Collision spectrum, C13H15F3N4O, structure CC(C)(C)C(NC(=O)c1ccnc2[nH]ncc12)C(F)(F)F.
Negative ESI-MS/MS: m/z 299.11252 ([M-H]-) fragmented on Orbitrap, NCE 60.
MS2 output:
tall, > 30 % at m/z 136.05103,118.04063,91.02965,68.99523.
medium, 5–30 % at m/z 229.10896,202.02867,195.02473,174.03450,172.03853,143.03572,117.03277,116.02458,75.99996,50.00327,41.99819,41.01419.
